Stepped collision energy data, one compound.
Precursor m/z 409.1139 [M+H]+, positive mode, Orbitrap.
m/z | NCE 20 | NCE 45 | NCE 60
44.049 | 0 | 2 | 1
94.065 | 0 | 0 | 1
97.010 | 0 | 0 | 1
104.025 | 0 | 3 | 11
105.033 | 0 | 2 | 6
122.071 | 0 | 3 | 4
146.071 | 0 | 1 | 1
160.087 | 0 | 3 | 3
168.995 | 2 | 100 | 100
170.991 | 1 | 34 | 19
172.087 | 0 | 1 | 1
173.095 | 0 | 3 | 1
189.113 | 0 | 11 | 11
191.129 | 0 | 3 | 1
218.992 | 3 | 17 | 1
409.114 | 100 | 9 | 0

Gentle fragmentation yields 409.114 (C18H19F2N4O3S+) as the main ion, while stronger fragmentation makes 168.995 (C7H5O3S+) the main ion.
Identify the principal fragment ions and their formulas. 218.992 C8H5F2O3S+, 189.113 C10H13N4+, 170.991 C7H4FO2S+, 168.995 C7H5O3S+
Candidate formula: C18H18F2N4O3S
Write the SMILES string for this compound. O=C(c1ccccc1S(=O)(=O)C(F)F)N1CC2CN(c3cnccn3)CC2C1
